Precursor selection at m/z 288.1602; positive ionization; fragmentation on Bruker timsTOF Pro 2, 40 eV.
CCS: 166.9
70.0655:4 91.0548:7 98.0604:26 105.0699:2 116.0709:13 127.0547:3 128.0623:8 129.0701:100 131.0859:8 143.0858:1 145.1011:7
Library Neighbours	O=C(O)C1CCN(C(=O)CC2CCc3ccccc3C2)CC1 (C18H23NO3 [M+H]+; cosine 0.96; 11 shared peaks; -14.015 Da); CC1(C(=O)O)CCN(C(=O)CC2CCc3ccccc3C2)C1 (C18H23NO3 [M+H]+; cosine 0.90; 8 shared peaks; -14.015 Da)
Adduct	[M+H]+
Candidate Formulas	C8H23FN5O3P (+2.3 ppm), C17H21NO3 (+2.7 ppm), C10H18FN7O2 (+8.1 ppm); 17 CHNOPSFCl formulas within 10 ppm
Formula	C17H21NO3
Smiles	O=C(O)C1CCN(C(=O)CC2CCc3ccccc3C2)C1
Name	1-[2-(1,2,3,4-tetrahydronaphthalen-2-yl)acetyl]pyrrolidine-3-carboxylic acid
